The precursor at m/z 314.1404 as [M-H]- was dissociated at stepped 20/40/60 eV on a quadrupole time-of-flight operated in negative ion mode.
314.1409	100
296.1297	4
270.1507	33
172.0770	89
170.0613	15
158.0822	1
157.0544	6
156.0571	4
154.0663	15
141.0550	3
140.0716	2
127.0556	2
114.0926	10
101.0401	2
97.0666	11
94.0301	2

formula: C18H21NO4
smiles: CC(C)(CC(=O)O)CC(=O)NC(c1ccccc1)c1ccco1
